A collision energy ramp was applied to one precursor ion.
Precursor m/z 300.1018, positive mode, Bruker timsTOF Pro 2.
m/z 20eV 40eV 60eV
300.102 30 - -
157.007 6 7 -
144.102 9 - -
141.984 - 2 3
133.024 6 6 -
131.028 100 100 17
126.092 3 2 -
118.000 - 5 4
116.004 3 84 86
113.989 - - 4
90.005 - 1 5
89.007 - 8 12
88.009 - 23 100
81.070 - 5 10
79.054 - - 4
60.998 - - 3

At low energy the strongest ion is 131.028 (C4H7N2OS+), but at high energy 88.009 (C2H4N2S+) outgrows it.
{"adduct": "[M+H]+", "formula": "C12H17N3O4S", "smiles": "COc1cnc(NC(=O)NC2CCC(C(=O)O)CC2)s1"}
